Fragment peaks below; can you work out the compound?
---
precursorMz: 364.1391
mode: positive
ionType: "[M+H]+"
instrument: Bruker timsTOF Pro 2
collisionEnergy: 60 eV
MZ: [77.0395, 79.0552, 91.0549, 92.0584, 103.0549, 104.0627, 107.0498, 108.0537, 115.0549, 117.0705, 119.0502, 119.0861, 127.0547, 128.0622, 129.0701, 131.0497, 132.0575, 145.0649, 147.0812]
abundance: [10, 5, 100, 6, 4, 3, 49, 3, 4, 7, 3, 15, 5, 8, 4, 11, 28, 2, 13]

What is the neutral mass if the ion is [M+H]+? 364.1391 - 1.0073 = 363.1318 Da.
Of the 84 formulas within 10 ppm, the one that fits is C17H16F3N5O (+3.1 ppm, RDBE 11).
Interpretation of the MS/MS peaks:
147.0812 C10H11O+, loss of C7H6F3N5
131.0497 C9H7O+, loss of C8H10F3N5
129.0701 C10H9+, loss of C7H8F3N5O
127.0547 C10H7+, loss of C7H10F3N5O
119.0861 C9H11+, loss of C8H6F3N5O
107.0498 C7H7O+, loss of C10H10F3N5
Possible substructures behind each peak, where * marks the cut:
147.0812 *CC1CCOc2ccccc21
131.0497 *C1CCOc2ccccc21
107.0498 *COc1ccccc1*
Answer: C17H16F3N5O, Cc1cc(NCC2CCOc3ccccc32)n2nc(C(F)(F)F)nc2n1
Without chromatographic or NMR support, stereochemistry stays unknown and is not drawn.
